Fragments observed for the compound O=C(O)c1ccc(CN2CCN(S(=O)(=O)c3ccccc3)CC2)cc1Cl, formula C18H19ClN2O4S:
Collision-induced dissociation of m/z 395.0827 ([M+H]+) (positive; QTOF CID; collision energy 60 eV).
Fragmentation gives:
**MAJOR (> 30 %)** 141.0105 / 169.0055
**MODERATE (5–30 %)** 77.0392 / 105.0340 / 212.0476
**MINOR (≤ 5 %)** 83.0611 / 198.0319
CCS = 192.3
